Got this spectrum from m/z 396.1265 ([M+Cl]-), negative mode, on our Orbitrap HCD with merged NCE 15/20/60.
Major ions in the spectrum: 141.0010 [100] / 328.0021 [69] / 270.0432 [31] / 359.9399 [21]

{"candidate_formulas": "C17H23N5O2S (-0.4 ppm), C25H19N3 (-2.2 ppm), C16H27NO6S (+3.3 ppm), C12H18F3N9O (-4.3 ppm); 33 CHNOPSFCl formulas within 5 ppm", "formula": "C17H23N5O2S", "groups": "amide, piperidine", "smiles": "O=C(CC1CCN(c2nnc(-c3ccon3)s2)CC1)NC1CCCC1", "name": "N-cyclopentyl-2-{1-[5-(1,2-oxazol-3-yl)-1,3,4-thiadiazol-2-yl]piperidin-4-yl}acetamide"}
